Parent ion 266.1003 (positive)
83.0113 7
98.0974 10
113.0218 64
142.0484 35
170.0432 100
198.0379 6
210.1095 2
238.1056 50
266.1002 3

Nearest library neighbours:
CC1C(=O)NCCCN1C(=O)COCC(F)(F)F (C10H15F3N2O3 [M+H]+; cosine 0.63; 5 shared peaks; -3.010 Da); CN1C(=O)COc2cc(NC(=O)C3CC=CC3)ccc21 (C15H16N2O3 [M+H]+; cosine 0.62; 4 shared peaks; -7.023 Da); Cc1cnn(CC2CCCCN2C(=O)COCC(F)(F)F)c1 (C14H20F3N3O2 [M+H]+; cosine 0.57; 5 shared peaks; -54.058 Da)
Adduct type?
[M+H-NH3]+
MolecularFormula:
C11H17F3N2O3
MS2 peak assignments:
238.1056 C10H15F3NO2+, 170.0432 C5H7F3NO2+, 142.0484 C4H7F3NO+, 113.0218 C3H4F3O+, 98.0974 C6H12N+
Propose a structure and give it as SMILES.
NC(=O)CN(C(=O)COCC(F)(F)F)C1CCCC1
Which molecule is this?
N-(carbamoylmethyl)-N-cyclopentyl-2-(2,2,2-trifluoroethoxy)acetamide
Which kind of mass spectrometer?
Bruker timsTOF Pro 2
Collision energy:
stepped 20/40/60 eV
CCS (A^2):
150.7
